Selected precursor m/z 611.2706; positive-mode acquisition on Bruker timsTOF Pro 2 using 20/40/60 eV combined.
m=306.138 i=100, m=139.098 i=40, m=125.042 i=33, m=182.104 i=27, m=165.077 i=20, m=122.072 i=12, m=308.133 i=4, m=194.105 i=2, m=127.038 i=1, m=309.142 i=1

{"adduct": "[2M+H]+", "formula": "C14H19N5OS", "smiles": "CCc1ccc(CNC(=O)NCc2nnc3n2CCC3)s1"}
